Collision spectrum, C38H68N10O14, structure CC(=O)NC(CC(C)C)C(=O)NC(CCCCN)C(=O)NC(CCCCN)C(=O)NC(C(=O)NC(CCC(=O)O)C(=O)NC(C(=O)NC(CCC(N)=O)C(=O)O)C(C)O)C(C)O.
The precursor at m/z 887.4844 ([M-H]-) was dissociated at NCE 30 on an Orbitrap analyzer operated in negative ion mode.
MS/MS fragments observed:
185.0553 45
230.0205 43
299.2076 52 C14H27N4O3-
313.1136 100
799.4362 39
